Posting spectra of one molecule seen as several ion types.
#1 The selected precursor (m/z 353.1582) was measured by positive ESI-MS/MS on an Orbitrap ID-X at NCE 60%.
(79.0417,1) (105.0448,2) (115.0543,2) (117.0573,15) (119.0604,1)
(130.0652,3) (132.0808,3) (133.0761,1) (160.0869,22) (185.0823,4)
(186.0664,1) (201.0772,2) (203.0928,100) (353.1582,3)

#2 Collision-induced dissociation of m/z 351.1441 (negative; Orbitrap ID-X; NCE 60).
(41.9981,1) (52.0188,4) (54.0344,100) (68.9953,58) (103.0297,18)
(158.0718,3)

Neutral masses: 352.1509 from 353.1582 as [M+H]+, 352.1514 from 351.1441 as [M-H]-.
{"formula": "C17H19F3N4O", "fragments": "from the [M+H]+ precursor, 203.0928 C10H11N4O+; 185.0823 C10H9N4+; 160.0869 C9H10N3+", "smiles": "Cn1nc(-c2cccnc2)cc1C(=O)NC1(C(F)(F)F)CCCCC1"}
